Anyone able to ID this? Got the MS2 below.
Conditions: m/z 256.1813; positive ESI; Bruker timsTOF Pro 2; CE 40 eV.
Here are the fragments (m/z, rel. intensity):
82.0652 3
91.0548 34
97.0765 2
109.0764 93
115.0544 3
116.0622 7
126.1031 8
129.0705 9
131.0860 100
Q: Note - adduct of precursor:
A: [M+H]+
Q: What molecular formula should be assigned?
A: C16H21N3
Q: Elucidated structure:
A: Cc1n[nH]c(C)c1CNC1CCCc2ccccc21
